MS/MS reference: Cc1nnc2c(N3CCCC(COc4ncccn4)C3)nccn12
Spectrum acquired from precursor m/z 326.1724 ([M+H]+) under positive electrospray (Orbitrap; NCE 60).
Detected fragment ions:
"MZ","intensity","ion"
"79.054","5","C6H7+"
"81.070","7","C6H9+"
"94.040","5",""
"121.051","15","C5H5N4+"
"135.067","100","C6H7N4+"
"150.078","8","C6H8N5+"
"161.082","4","C8H9N4+"
"162.078","22","C7H8N5+"
"176.093","40","C8H10N5+"
"188.093","3","C9H10N5+"
"202.109","8","C10H12N5+"
"230.140","19","C12H16N5+"
